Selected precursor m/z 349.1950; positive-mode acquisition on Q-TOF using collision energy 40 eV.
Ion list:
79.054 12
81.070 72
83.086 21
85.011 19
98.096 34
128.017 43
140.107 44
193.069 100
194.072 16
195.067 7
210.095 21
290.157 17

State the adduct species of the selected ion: [M+H]+
Determine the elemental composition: C19H28N2O2S
Proposed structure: CC(=O)NC1CCC(NC(=O)c2csc(C3CCCCC3)c2)CC1
